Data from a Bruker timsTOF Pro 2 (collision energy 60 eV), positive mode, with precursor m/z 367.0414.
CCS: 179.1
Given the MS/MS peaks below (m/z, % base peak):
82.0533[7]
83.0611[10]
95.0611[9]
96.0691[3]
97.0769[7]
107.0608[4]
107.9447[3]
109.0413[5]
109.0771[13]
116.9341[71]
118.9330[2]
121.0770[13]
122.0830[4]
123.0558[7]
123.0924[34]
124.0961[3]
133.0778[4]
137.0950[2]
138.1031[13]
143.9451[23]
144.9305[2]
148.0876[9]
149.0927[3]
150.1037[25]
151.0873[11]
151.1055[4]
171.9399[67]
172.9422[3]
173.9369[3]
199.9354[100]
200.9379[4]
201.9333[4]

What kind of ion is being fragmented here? [M+H]+. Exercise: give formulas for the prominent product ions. 199.9354 C6H3BrNO2+; 171.9399 C5H3BrNO+; 150.1037 C8H12N3+; 143.9451 C4H3BrN+; 123.0924 C7H11N2+. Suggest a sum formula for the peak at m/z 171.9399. C5H3BrNO+. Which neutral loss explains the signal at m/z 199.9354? C8H13N3O. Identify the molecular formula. C14H15BrN4O3. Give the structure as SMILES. Cn1ccnc1C1OCCC1NC(=O)c1c[nH]c(=O)c(Br)c1.
